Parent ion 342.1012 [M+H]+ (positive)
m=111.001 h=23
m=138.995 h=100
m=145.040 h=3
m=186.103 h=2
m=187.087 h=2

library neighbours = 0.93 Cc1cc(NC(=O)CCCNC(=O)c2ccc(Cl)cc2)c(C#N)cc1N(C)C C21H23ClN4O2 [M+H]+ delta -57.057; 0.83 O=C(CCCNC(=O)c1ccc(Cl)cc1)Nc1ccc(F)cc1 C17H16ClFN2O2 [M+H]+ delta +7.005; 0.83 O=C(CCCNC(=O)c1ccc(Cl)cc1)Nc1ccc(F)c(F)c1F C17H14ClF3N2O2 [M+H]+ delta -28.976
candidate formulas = C13H19ClF3N3S (-0.3 ppm), C18H16ClN3O2 (+2.4 ppm), C17H16N3O3P (+2.9 ppm), C13H14ClF2N7 (-8.2 ppm); 79 CHNOPSFCl formulas within 10 ppm
formula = C18H16ClN3O2
smiles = N#Cc1cccc(NC(=O)CCCNC(=O)c2ccc(Cl)cc2)c1
instrument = Bruker timsTOF Pro 2
collision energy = 40 eV
ccs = 191.1
